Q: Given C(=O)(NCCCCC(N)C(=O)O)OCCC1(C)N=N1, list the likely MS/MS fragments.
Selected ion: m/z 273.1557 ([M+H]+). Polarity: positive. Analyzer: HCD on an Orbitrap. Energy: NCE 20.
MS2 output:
84.081 1000 "C5H10N+" | 55.054 369 "C4H7+" | 127.087 258 "C6H11N2O+" | 130.086 117 "C6H12NO2+" | 128.071 104 "C6H10NO2+" | 173.092 94 "C7H13N2O3+" | 138.128 81 | 182.118 52 "C10H16NO2+" | 166.996 36 | 100.076 28 "C5H10NO+"
